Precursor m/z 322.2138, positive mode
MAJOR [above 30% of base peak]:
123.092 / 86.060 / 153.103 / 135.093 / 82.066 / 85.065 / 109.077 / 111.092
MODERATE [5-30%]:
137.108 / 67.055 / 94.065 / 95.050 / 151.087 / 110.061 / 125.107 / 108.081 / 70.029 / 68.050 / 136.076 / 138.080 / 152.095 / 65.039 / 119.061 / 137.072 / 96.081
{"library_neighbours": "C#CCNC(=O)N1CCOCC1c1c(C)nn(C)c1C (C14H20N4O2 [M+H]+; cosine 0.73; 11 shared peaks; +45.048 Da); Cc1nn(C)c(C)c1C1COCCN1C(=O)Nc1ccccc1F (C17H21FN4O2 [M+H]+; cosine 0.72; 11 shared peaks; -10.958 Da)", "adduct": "[M+H]+", "formula": "C17H27N3O3", "precursor_ion": "C17H28N3O3+", "fragments": "153.103 C8H13N2O+; 135.093 C8H11N2+; 123.092 C7H11N2+; 111.092 C6H11N2+; 109.077 C6H9N2+; 86.060 C4H8NO+; 85.065 C5H9O+; 82.066 C5H8N+", "smiles": "C(=O)(CC1(OC)CCC1)N1CCOCC1c1c(C)nn(C)c1C", "instrument": "Bruker timsTOF Pro 2", "collision_energy": "60 eV", "ccs": "176.4"}
